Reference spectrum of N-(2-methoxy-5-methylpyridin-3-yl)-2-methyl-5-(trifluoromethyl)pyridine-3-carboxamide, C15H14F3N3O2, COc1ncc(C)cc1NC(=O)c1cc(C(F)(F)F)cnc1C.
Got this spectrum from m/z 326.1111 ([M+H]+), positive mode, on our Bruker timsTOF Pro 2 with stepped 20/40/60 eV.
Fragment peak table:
mass/charge	INTENSITY
91.0423	54
113.0202	71
124.0636	99
133.0264	87
140.0311	282
160.0376	918
188.0324	588
326.1122	999
